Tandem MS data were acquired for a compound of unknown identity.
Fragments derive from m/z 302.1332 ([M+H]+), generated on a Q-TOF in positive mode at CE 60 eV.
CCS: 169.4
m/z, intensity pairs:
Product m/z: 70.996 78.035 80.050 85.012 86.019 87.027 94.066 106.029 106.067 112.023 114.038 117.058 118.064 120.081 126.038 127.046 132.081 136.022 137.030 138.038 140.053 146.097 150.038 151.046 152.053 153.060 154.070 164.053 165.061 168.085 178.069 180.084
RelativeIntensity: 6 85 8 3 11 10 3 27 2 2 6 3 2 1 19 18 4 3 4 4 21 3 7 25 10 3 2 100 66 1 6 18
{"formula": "C16H19N3OS", "groups": "amide, pyridine, piperidine, thiazole", "smiles": "Cc1nc(C2CCCN(C(=O)c3ccncc3)C2)sc1C"}
